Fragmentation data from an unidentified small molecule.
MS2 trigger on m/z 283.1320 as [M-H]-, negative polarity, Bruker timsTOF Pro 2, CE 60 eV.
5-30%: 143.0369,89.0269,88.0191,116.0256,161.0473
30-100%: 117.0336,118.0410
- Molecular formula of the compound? C14H16N6O
- Functional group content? amide, pyridine, pyrazole
- So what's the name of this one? N-[1-(1-ethyl-1H-pyrazol-4-yl)ethyl]-1H-pyrazolo[3,4-b]pyridine-5-carboxamide
- Assigned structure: CCn1cc(C(C)NC(=O)c2cnc3[nH]ncc3c2)cn1
